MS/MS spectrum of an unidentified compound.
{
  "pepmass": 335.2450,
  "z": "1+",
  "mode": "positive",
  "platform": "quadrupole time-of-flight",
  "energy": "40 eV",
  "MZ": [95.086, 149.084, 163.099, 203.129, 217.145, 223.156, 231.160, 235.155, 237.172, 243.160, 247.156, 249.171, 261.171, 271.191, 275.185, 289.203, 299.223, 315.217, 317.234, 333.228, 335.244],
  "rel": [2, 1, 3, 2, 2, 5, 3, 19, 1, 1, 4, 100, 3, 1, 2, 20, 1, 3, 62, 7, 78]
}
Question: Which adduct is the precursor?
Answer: [M+H]+
Question: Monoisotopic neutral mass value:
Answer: 334.2369
Question: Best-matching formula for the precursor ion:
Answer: C18H31N4O2+
Question: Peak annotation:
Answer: 317.234 C18H29N4O+, 289.203 C16H25N4O+, 249.171 C13H21N4O+
Question: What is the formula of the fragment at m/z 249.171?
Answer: C13H21N4O+
Question: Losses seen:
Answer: H2O (water) to 317.234
Question: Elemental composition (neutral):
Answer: C18H30N4O2
Question: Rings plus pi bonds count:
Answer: 6
Question: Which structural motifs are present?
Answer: alcohol, piperidine, pyrimidine
Question: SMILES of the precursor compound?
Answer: CC(O)C1CCCN(c2cc(N3CCCC(C(C)O)C3)ncn2)C1
Question: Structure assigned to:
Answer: 1-(1-{6-[3-(1-hydroxyethyl)piperidin-1-yl]pyrimidin-4-yl}piperidin-3-yl)ethan-1-ol
